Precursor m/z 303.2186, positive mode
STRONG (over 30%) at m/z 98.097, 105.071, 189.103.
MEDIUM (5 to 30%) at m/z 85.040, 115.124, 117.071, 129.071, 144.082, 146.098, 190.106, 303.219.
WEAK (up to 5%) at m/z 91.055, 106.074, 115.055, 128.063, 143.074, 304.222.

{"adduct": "[M+H]+", "formula": "C17H26N4O", "fragments": "189.103 C11H13N2O+; 146.098 C10H12N+; 144.082 C10H10N+; 117.071 C9H9+; 115.124 C6H15N2+; 105.071 C8H9+; 98.097 C6H12N+; 85.040 C3H5N2O+", "diagnostic_ions": "91.055 = benzyl/tropylium", "name": "4-(aminomethyl)-N-[(1,2,3,4-tetrahydroisoquinolin-3-yl)methyl]piperidine-1-carboxamide", "smiles": "NCC1CCN(C(=O)NCC2Cc3ccccc3CN2)CC1", "instrument": "Bruker timsTOF Pro 2", "collision_energy": "stepped 20/40/60 eV", "ccs": "178.4"}
